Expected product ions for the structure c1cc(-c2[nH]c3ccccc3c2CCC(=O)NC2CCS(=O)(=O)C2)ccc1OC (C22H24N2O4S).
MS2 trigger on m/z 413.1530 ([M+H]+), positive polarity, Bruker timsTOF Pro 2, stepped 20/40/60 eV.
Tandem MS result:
MZ 193.089 INT 55
MZ 194.073 INT 29
MZ 204.081 INT 87 C15H10N+
MZ 205.089 INT 244
MZ 209.096 INT 31
MZ 220.077 INT 32 C15H10NO+
MZ 221.084 INT 63
MZ 235.100 INT 21
MZ 236.108 INT 999 C16H14NO+
MZ 278.118 INT 34 C18H16NO2+
MZ 413.154 INT 252 C22H25N2O4S+
Collision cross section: 189.3
